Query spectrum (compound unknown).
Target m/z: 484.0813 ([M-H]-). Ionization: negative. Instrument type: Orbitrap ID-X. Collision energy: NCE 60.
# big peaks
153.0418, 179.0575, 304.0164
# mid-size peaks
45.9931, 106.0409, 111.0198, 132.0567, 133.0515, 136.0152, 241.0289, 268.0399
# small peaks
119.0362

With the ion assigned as [M-H]-, the free molecule has mass 484.0813 + 1.0073 = 485.0886.
Taking C20H17Cl2N9O2 from the 204 candidates at 5 ppm (+0.7 ppm error, RDBE 16).
Annotated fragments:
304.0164 C13H8Cl2N5-, loss of C7H8N4O2
179.0575 C7H7N4O2-, loss of C13H9Cl2N5
153.0418 C5H5N4O2-, loss of C15H11Cl2N5
136.0152 C5H2N3O2-, loss of C15H14Cl2N6
45.9931 NO2-, loss of C20H16Cl2N8
Fragment-to-structure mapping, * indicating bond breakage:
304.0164 *Nc1ncc(-n2ccnc2)c(-c2ccc(Cl)cc2Cl)n1
179.0575 *CCNc1ccc([N+](=O)[O-])c(N)n1
153.0418 *Nc1ccc([N+](=O)[O-])c(N)n1
136.0152 *c1ccc([N+](=O)[O-])c(N)n1
Structure: n1cc(-n2ccnc2)c(-c2ccc(Cl)cc2Cl)nc1NCCNc1ccc([N+](=O)[O-])c(N)n1 (C20H17Cl2N9O2).
What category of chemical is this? Pyrimidines and pyrimidine derivatives
